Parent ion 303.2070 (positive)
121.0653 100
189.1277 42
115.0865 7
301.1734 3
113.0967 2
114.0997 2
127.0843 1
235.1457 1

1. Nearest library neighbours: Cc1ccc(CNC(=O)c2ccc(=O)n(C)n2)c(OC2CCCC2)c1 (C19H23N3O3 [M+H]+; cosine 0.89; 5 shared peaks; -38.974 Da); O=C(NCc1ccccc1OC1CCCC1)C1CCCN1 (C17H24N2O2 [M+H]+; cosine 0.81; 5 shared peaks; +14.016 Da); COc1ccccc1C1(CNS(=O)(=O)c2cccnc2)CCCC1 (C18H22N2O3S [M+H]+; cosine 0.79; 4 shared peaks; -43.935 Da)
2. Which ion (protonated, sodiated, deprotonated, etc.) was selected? [M+H]+
3. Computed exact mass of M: 302.1994
4. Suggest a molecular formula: C18H26N2O2
5. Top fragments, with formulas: 189.1277 C13H17O+; 121.0653 C8H9O+; 115.0865 C5H11N2O+
6. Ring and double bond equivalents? 7
7. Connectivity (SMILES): Cc1ccc(CNC(=O)CNC2CC2)c(OC2CCCC2)c1
8. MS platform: Bruker timsTOF Pro 2
9. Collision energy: 20 eV
10. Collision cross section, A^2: 183.2
